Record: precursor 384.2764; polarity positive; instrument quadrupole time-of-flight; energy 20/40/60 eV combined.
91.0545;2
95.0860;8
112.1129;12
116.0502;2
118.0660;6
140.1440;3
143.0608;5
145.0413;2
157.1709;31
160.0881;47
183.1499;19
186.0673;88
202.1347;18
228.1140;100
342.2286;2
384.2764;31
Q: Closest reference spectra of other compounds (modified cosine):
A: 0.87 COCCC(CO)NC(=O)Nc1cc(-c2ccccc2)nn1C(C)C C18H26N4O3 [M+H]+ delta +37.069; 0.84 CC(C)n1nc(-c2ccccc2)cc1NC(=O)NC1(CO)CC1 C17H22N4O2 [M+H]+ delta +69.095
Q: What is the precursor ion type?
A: [M+H]+
Q: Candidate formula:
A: C22H33N5O
Q: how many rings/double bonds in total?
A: 9
Q: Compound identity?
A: 1-{4-[(dimethylamino)methyl]cyclohexyl}-3-[3-phenyl-1-(propan-2-yl)-1H-pyrazol-5-yl]urea
Q: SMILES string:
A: CC(C)n1nc(-c2ccccc2)cc1NC(=O)NC1CCC(CN(C)C)CC1
